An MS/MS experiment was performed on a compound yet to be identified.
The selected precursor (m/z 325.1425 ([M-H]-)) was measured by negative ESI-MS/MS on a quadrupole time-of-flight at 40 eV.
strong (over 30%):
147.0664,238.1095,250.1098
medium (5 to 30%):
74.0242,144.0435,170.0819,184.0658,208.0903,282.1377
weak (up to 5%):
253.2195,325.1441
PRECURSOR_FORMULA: C16H17N6O2-. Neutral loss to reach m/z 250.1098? C2H5NO2. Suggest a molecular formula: C16H18N6O2. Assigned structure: CCc1cc(Nc2ccc(CNC(=O)OC)cc2)n2ncnc2n1. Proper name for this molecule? methyl N-{[4-({5-ethyl-[1,2,4]triazolo[1,5-a]pyrimidin-7-yl}amino)phenyl]methyl}carbamate.
